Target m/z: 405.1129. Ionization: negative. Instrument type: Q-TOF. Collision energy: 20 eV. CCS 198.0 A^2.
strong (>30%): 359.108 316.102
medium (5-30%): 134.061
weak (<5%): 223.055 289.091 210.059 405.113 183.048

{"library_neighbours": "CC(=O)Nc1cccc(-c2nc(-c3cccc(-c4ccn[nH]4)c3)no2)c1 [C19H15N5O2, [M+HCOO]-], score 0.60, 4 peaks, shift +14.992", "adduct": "[M+HCOO]-", "candidate_formulas": "C18H20N2O4S (+0.9 ppm), C13H15F3N6O3 (-3.0 ppm), C8H19ClF2N10S (-6.8 ppm), C10H21FN4O7S (+8.9 ppm); 107 CHNOPSFCl formulas within 10 ppm", "formula": "C18H20N2O4S", "groups": "sulfone; urea; benzene ring", "smiles": "CCS(=O)(=O)c1ccc(CNC(=O)NC2COc3ccccc32)cc1"}
